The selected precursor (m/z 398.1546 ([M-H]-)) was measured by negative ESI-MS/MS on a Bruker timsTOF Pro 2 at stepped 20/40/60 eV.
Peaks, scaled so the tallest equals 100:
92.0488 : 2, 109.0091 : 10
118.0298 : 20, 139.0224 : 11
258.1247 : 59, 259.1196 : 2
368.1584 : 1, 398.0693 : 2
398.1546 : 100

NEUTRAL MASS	399.1617
PRECURSOR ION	C21H24N3O3S-
FRAGMENTS	258.1247 C14H16N3O2-; 139.0224 C7H7OS-; 118.0298 C7H4NO-
FORMULA	C21H25N3O3S
RDBE	11
GROUPS	amide, tertiary amine, benzene ring, pyrrolidine, thiophene
SMILES	O=C(NCCN1CCCC1)c1ccc(NC(=O)c2cc3c(s2)CCOC3)cc1
